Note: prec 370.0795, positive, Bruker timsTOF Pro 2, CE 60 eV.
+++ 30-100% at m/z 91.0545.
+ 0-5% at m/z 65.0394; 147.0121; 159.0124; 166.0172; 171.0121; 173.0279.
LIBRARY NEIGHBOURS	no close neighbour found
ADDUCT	[M+H]+
NEUTRAL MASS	369.0714
FORMULA	C16H17ClFN3O2S
DIAGNOSTIC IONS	91.0545 = benzyl/tropylium
SMILES	O=S(=O)(Cc1ccccc1)N1CCN(c2ncc(Cl)cc2F)CC1
